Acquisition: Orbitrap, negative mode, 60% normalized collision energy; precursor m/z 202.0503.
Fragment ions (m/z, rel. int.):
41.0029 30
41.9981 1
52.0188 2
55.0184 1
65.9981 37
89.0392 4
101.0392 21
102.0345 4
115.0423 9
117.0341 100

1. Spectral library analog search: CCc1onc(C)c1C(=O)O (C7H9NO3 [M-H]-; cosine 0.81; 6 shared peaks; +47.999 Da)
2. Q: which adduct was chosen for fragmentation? [M-H]-
3. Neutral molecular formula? C11H9NO3
4. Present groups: carboxylic acid; benzene ring
5. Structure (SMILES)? c1cccc(-c2onc(C)c2C(=O)O)c1
